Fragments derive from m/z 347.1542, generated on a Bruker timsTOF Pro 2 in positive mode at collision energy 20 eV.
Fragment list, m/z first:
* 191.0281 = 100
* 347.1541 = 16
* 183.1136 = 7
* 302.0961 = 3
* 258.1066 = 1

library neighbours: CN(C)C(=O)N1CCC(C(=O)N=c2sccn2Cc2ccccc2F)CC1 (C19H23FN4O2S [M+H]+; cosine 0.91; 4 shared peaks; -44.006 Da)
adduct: [M+H]+
candidate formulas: C17H22N4O2S (+1.7 ppm), C16H24ClFN2O3 (+2.8 ppm), C24H23Cl (-5.5 ppm), C19H23ClN2O2 (+6.1 ppm), C14H24Cl2N6 (+8.6 ppm); 70 CHNOPSFCl formulas within 10 ppm
formula: C17H22N4O2S
neutral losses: C2H7N (dimethylamine or ethylamine) to 302.0961
smiles: CN(C)C(=O)N1CCC(C(=O)N=c2sc3ccccc3n2C)CC1
name: N1,N1-dimethyl-N4-(3-methyl-2,3-dihydro-1,3-benzothiazol-2-ylidene)piperidine-1,4-dicarboxamide
